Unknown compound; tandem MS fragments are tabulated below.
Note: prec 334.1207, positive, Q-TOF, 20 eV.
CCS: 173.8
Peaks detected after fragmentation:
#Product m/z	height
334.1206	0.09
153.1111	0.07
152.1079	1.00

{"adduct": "[M+H]+", "formula": "C14H18F3N3OS", "smiles": "O=C(NCc1nc(C(F)(F)F)cs1)N1CCCC2CCCC21"}
